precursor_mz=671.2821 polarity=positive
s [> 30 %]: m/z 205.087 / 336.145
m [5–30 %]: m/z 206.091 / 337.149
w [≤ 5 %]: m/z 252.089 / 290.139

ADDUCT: [2M+H]+
NEUTRAL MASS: 335.1369
FORMULA: C17H21NO6
FRAGMENTS: 336.145 C17H22NO6+; 205.087 C12H13O3+
NAME: 4-{3-[(oxolan-2-yl)methoxy]benzoyl}morpholine-2-carboxylic acid
SMILES: O=C(O)C1CN(C(=O)c2cccc(OCC3CCCO3)c2)CCO1
INSTRUMENT: Bruker timsTOF Pro 2
COLLISION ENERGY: 40 eV
CCS: 239.4
